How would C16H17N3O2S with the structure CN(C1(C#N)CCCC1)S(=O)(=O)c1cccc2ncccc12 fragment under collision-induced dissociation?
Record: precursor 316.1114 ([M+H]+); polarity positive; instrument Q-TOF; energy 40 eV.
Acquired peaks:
s (> 30 %): 129.0583 | m (5–30 %): 225.1392 / 128.0502 / 223.0543 / 223.1231 / 157.0766 / 194.0274 | w (≤ 5 %): 155.0615
Ion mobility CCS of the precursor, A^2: 168.5
